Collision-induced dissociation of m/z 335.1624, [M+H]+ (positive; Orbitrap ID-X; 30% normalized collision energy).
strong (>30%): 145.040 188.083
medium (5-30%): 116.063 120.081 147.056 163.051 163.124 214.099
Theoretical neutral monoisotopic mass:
334.1542
Elemental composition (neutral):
C18H18N6O
Q: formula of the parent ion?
C18H19N6O+
Fragment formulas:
163.124 C10H15N2+, 120.081 C8H10N+, 116.063 C9H8+
Top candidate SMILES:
O=C(c1ccccc1-n1cnnn1)N1CCN(c2ccccc2)CC1
